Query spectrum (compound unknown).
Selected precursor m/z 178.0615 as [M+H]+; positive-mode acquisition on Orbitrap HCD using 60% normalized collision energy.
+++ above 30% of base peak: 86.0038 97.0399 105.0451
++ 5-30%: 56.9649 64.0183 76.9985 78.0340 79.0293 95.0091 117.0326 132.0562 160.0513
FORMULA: C8H7N3O2
SMILES: Cc1nn2cccnc2c1C(=O)O
